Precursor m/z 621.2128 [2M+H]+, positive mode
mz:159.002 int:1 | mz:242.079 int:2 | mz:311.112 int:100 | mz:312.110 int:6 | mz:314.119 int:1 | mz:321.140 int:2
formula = C14H13F3N4O
instrument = Bruker timsTOF Pro 2
collision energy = 20 eV
ccs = 240.1
